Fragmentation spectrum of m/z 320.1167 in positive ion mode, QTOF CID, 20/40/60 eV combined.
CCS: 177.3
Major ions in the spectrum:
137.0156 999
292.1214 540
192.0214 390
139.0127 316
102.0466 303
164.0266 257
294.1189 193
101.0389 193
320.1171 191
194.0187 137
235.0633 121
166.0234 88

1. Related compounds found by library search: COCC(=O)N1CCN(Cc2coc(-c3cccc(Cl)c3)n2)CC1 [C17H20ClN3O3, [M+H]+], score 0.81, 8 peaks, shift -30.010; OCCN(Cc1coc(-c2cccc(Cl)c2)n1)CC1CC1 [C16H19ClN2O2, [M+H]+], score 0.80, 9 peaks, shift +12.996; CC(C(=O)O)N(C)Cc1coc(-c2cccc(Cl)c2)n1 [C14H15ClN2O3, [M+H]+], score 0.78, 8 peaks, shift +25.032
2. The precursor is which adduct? [M+H]+
3. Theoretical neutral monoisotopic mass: 319.1088
4. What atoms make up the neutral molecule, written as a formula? C16H18ClN3O2
5. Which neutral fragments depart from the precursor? CO (carbon monoxide) to 292.1214
6. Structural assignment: CC1(C)C(=O)NCCN1Cc1coc(-c2cccc(Cl)c2)n1
